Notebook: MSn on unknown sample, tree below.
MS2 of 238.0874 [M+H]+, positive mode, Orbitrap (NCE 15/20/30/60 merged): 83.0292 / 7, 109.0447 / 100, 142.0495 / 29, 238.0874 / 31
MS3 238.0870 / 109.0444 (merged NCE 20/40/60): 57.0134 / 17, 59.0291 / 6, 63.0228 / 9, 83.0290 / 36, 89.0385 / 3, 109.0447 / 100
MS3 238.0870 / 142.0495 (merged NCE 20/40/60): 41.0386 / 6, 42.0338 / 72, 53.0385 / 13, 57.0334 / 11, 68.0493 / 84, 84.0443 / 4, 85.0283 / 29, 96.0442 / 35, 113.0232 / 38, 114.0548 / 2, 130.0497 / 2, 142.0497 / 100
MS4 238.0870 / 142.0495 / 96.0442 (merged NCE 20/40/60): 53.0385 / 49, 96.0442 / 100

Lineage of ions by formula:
C12H13FNO3+, minus C5H7NO3 gives C7H6F+
C12H13FNO3+, minus C6H5F gives C6H8NO3+, minus CH2O2 gives C5H6NO+
Which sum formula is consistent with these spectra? C12H12FNO3. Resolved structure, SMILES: O=C(O)C1CC(=O)N(Cc2ccccc2F)C1.
